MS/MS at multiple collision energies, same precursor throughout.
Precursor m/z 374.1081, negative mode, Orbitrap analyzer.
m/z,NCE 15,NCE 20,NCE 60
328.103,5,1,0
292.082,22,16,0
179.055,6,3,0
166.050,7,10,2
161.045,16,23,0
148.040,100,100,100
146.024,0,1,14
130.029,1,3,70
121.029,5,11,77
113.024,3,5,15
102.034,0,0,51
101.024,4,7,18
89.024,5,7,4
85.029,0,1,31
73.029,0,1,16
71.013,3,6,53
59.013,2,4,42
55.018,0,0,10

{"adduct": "[M+HCOO]-", "fragments": "292.082 C14H14NO6-, 166.050 C8H8NO3-, 161.045 C6H9O5-, 148.040 C8H6NO2-, 146.024 C8H4NO2-, 130.029 C8H4NO-, 121.029 C7H5O2-, 113.024 C5H5O3-", "formula": "C14H19NO8", "smiles": "N#CC=C1C=CC(O)C(O)C1OC1OC(CO)C(O)C(O)C1O", "name": "Lithospermoside", "reported_from": "Semiaquilegia adoxoides, Purshia mexicana, Tylosema fassoglense, Tylosema esculentum"}
